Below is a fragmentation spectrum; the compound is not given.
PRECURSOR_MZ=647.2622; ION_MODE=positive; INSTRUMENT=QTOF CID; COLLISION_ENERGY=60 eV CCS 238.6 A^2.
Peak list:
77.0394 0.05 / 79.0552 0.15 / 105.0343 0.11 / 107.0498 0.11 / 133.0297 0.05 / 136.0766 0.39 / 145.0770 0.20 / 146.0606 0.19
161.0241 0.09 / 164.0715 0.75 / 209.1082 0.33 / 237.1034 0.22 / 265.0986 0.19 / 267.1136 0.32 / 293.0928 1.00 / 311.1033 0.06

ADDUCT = [2M+H]+
FRAGMENTS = 293.0928 C17H13N2O3+, 164.0715 C9H10NO2+, 136.0766 C8H10NO+
DIAGNOSTIC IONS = 105.0343 = benzoyl
FORMULA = C18H17N3O3
RDBE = 12
GROUPS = amide, benzene ring
NAME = N-methyl-3-{[3-(3-methylphenyl)-1,2,4-oxadiazol-5-yl]methoxy}benzamide
SMILES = CNC(=O)c1cccc(OCc2nc(-c3cccc(C)c3)no2)c1
